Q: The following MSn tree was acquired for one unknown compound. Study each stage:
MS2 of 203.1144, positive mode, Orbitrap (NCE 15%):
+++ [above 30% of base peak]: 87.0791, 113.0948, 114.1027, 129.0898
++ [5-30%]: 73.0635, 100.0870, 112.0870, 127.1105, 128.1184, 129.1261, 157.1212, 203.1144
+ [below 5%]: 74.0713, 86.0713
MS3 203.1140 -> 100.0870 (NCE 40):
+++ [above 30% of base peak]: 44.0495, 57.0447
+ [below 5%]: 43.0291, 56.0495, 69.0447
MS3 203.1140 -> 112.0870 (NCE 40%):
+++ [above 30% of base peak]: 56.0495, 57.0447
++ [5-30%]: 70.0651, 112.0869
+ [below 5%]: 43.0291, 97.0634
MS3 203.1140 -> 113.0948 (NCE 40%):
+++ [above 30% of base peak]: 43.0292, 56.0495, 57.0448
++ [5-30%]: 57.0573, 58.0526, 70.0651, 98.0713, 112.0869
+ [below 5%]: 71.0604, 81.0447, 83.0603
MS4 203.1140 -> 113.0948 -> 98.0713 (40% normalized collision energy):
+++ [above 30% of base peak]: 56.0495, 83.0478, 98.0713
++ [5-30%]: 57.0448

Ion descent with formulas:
C7H15N4O3+ -(C3H5NO3)-> C4H10N3+
C7H15N4O3+ -(C2H5NO3)-> C5H10N3+
C7H15N4O3+ -(C2H4NO3)-> C5H11N3+ -(CH3)-> C4H8N3+
Adduct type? [M]+. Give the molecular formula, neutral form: C7H15N4O3+. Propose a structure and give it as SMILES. CN=C(NCC1CCOC1)N[N+](=O)O. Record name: (+)-Dinotefuran.
